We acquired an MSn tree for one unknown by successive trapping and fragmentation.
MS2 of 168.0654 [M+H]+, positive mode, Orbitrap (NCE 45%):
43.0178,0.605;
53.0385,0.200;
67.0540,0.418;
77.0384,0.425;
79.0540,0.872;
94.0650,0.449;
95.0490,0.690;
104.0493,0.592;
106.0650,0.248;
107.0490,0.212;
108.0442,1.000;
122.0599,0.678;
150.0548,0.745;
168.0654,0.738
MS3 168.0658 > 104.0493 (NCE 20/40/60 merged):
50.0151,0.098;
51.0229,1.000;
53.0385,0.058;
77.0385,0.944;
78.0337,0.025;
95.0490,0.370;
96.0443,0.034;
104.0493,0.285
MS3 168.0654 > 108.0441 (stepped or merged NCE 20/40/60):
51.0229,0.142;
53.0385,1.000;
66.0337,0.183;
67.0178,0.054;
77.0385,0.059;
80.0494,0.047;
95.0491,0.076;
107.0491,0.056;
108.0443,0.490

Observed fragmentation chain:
C8H10NO3+ -(CH4O3)-> C7H6N+
C8H10NO3+ -(C2H4O2)-> C6H6NO+
Formula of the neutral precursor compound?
C8H9NO3
2D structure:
Cc1cc(=O)[nH]c(C)c1C(=O)O
